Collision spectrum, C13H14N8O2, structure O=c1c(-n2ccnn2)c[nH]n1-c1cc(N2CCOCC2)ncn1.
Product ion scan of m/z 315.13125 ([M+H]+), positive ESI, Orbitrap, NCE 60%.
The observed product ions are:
207.08813	100
137.07114	60
180.10095	49
206.10414	37	C9H12N5O+
233.11513	22
135.06677	18	C6H7N4+
166.09792	17	C8H12N3O+
191.09314	14
190.09793	14
93.04485	12
147.05550	12	C8H7N2O+
152.08206	11	C7H10N3O+
